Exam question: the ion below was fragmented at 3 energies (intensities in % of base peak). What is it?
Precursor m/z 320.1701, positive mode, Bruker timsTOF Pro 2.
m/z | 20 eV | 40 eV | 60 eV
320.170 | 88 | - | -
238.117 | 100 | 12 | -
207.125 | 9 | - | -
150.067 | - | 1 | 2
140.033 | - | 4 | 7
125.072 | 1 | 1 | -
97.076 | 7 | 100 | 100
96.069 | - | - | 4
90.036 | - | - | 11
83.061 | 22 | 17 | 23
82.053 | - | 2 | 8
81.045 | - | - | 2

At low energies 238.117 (C9H15F3N3O+) dominates the spectrum; 97.076 (C5H9N2+) does so at high energies.
Selected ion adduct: [M+H]+. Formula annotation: C13H20F3N5O. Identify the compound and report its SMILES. N(C)(CC(F)(F)F)C(=O)N1CCN(C)C(c2nccn2C)C1.
